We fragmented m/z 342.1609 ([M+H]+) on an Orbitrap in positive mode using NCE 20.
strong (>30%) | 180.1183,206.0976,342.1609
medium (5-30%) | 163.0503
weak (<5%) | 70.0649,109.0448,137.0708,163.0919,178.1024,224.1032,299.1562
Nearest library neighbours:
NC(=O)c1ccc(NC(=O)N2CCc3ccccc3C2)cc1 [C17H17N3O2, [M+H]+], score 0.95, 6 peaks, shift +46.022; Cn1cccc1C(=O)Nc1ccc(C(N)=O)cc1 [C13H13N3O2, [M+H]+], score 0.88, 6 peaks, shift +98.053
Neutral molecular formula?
C19H20FN3O2
Suggested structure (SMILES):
NC(=O)c1ccc(NC(=O)N2CCCC2Cc2ccc(F)cc2)cc1
